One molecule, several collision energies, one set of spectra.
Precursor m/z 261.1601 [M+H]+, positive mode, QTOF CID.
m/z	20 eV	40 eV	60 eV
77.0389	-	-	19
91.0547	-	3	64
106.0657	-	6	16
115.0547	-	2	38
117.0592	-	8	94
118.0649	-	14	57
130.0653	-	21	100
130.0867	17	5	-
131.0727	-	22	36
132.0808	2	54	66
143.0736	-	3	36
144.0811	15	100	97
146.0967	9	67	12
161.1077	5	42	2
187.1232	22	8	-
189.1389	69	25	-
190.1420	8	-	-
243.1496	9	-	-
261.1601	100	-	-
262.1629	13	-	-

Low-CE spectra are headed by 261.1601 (C15H21N2O2+); high-CE spectra are headed by 130.0653 (C9H8N+).
FRAGMENTS	189.1389 C12H17N2+; 187.1232 C12H15N2+; 161.1077 C10H13N2+; 146.0967 C10H12N+; 144.0811 C10H10N+; 143.0736 C10H9N+; 132.0808 C9H10N+; 131.0727 C9H9N+
FORMULA	C15H20N2O2
NAME	(2R)-1-{1H,2H,3H,4H,5H,11H,11aH-[1,4]diazepino[1,2-a]indol-2-yl}-2-hydroxypropan-1-one
SMILES	CC(O)C(=O)N1CCCN2c3ccccc3CC2C1
